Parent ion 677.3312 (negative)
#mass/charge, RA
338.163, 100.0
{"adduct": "[2M-H]-", "neutral_mass": "339.1695", "formula": "C18H21N5O2", "fragments": "338.163 C18H20N5O2-", "instrument": "Bruker timsTOF Pro 2", "collision_energy": "20 eV"}
